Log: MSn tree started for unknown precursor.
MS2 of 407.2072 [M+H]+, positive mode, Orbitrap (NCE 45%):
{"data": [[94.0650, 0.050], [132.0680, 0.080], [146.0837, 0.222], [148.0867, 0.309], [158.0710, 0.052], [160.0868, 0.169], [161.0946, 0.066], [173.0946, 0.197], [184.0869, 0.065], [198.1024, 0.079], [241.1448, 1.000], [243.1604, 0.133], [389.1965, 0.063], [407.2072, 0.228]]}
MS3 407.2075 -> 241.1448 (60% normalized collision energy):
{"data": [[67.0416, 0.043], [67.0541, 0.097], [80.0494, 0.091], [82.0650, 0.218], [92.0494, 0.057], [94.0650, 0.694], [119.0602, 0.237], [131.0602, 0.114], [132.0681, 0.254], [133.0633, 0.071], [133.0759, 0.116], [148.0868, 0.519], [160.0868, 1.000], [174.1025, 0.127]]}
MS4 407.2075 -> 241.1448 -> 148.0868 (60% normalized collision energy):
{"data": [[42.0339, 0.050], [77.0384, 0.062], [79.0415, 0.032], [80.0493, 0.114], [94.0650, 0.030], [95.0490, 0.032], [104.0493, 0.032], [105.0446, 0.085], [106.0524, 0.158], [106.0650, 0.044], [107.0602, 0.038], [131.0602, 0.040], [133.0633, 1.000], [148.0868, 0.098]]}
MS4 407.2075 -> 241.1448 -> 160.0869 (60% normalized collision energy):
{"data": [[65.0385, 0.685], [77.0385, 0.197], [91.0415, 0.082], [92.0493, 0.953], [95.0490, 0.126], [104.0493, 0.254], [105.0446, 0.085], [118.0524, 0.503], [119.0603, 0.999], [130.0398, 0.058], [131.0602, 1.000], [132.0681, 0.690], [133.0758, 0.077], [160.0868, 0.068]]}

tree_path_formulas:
C23H27N4O3+ -(C9H10O3)-> C14H17N4+ -(C6H7N)-> C8H10N3+
C23H27N4O3+ -(C9H10O3)-> C14H17N4+ -(C5H7N)-> C9H10N3+
{"formula": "C23H26N4O3", "smiles": "COc1ccccc1OCC(=O)N1CC2CN(c3nc4ccccc4n3C)CC2C1"}
